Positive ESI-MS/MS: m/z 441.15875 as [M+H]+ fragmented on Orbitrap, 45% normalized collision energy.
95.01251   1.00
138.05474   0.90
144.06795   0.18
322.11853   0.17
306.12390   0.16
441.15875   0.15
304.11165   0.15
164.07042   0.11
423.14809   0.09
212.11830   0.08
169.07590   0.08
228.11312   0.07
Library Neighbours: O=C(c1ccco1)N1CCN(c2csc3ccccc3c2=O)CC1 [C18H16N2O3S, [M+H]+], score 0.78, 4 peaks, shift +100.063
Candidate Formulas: C20H32ClF2O2PS (-0.6 ppm), C22H24N4O4S (-0.8 ppm), C12H30FN4O8PS (+2.0 ppm), C20H31Cl2FO5 (-4.1 ppm); 122 CHNOPSFCl formulas within 5 ppm
Formula: C22H24N4O4S
Fragments: 423.14809 C22H23N4O3S+; 306.12390 C18H16N3O2+; 304.11165 C15H18N3O2S+; 212.11830 C13H14N3+; 164.07042 C9H10NO2+; 144.06795 C9H8N2+; 138.05474 C7H8NO2+; 95.01251 C5H3O2+
Smiles: O=C(c1ccco1)N1CCN(c2ccc3cc(S(=O)(=O)N4CCCC4)ccc3n2)CC1
Name: 2-[4-(FURAN-2-CARBONYL)PIPERAZIN-1-YL]-6-(PYRROLIDINE-1-SULFONYL)QUINOLINE
